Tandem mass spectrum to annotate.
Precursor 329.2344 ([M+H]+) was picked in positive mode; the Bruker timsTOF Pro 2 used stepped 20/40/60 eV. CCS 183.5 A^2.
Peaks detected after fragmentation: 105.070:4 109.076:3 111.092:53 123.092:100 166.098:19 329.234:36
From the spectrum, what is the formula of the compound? C19H28N4O. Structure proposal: Cc1nn(C)c(C)c1CNC(=O)NCc1ccccc1CC(C)C.
